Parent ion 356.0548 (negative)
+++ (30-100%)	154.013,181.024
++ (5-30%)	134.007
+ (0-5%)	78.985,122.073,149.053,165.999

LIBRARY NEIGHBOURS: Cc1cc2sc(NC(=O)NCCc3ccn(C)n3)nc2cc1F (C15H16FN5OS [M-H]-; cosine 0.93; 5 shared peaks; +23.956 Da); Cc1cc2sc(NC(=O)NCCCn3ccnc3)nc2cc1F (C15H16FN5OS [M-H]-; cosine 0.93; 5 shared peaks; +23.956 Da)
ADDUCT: [M-H]-
FORMULA: C14H16FN3O3S2
GROUPS: sulfone, urea, benzene ring, thiazole, aryl fluoride
SMILES: Cc1cc2sc(NC(=O)NC3(C)CCS(=O)(=O)C3)nc2cc1F
INSTRUMENT: Bruker timsTOF Pro 2
COLLISION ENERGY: 60 eV
CCS: 183.2
